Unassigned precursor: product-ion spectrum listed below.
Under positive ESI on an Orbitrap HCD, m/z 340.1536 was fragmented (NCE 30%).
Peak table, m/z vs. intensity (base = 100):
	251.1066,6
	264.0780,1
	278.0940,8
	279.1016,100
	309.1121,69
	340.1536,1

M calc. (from [M+H]+): 340.1536 - 1.0073 = 339.1463 Da
Got 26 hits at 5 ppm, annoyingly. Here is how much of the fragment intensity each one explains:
C10H19F2N7O4 -1.0 ppm, 100%
C12H22F5NO4 -1.7 ppm, 100%
C20H21NO4 -2.2 ppm, 100%
C11H23FN5O4P -2.5 ppm, 100%
Fragment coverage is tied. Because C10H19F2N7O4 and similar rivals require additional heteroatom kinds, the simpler C20H21NO4 is chosen (-2.2 ppm; RDBE 11).
Fragment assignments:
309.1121 C19H17O4+, loss of methylamine (CH5N)
279.1016 C18H15O3+, loss of C2H7NO
278.0940 C18H14O3+, loss of C2H8NO
251.1066 C17H15O2+, loss of C3H7NO2
Molecule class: Alkaloids and derivatives / Aporphines
Reported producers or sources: Stephania pierrei, Stephania abyssinica, Ocotea leucoxylon, Lindera megaphylla, among others
Thus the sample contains L-dicentrine (C20H21NO4), drawn as COc1cc2c(cc1OC)-c1c3c(cc4c1C(C2)N(C)CC4)OCO3.
Stereochemistry: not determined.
